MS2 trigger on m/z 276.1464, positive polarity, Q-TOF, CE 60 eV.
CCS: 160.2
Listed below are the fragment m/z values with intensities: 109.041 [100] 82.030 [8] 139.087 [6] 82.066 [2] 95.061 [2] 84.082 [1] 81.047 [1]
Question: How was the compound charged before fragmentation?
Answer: [M+H]+
Question: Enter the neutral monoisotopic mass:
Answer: 275.1382
Question: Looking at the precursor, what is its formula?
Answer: C13H18N5O2+
Question: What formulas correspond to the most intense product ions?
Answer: 139.087 C7H11N2O+, 109.041 C5H5N2O+, 82.030 C4H4NO+
Question: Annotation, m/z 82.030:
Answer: C4H4NO+
Question: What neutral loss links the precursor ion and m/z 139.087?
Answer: C6H7N3O
Question: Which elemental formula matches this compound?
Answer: C13H17N5O2
Question: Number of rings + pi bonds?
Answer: 8
Question: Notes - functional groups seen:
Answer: amide, piperidine, pyrazole
Question: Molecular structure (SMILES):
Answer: Cc1noc(C2CCCN(C(=O)c3cn[nH]c3C)C2)n1
